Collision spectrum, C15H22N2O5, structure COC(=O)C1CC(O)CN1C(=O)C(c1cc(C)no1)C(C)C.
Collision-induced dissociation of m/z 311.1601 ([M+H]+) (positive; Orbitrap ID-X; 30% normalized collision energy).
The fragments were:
86.060(1000) <C4H8NO+>
146.081(737) <C6H12NO3+>
138.091(339) <C8H12NO+>
82.028(254) <C4H4NO+>
68.049(95) <C4H6N+>
251.139(66) <C13H19N2O3+>
128.070(60) <C6H10NO2+>
166.086(30) <C9H12NO2+>
110.096(24) <C7H12N+>
100.075(24) <C5H10NO+>
